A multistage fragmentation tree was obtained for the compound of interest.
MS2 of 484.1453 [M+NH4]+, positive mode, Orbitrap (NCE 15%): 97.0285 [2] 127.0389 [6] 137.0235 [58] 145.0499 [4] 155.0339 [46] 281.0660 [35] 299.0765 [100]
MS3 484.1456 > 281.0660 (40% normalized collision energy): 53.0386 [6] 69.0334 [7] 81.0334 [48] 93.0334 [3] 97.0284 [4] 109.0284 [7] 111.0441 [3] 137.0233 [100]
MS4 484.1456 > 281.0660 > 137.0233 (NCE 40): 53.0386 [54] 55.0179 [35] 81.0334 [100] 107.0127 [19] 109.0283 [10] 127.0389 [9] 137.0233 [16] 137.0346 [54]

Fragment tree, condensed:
C21H26NO12+ -(C8H13NO5)-> C13H13O7+ -(C6H8O4)-> C7H5O3+
formula	C21H22O12
smiles	COc1cc(C(=O)O)ccc1OC1OC(COC(=O)c2ccc(O)c(O)c2)C(O)C(O)C1O
